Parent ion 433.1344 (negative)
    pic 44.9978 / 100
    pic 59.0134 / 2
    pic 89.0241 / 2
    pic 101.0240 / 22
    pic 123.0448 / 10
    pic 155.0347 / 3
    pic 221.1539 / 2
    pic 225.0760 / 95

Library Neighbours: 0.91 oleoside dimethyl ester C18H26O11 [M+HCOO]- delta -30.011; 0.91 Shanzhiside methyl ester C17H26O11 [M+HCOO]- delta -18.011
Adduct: [M+HCOO]-
Formula: C17H24O10
Diagnostic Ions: 59.0134 = acetate or sugar cross-ring ion
Class: Lipids and lipid-like molecules > Prenol lipids > Terpene glycosides
Np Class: Terpenoids; Monoterpenoids; Iridoids monoterpenoids
Name: 7-Ketologanin
Smiles: COC(=O)C1=COC(OC2OC(CO)C(O)C(O)C2O)C2C(C)C(=O)CC12
Reported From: Lonicera caerulea, Lonicera tatarica
Instrument: Orbitrap ID-X
Collision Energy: 30% (normalized)
